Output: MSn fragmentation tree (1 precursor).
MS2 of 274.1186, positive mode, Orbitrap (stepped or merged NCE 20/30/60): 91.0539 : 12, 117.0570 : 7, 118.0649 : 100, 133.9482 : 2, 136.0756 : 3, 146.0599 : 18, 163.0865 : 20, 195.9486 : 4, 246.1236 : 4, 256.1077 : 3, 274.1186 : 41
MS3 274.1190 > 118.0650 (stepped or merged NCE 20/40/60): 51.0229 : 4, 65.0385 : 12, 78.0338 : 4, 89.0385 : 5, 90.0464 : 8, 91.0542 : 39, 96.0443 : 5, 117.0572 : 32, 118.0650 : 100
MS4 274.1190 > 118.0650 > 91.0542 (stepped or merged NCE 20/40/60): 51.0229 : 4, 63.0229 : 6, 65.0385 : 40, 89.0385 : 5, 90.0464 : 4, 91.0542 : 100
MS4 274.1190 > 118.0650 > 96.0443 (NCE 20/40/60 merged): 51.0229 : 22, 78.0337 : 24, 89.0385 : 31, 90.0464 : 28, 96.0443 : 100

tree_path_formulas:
C14H16N3O3+ -(C6H8N2O3)-> C8H8N+ -(CHN)-> C7H7+
Adduct: [M+H]+
Formula: C14H15N3O3
Smiles: O=C1NC(=O)CCC1NC(=O)C1CCc2cccnc21
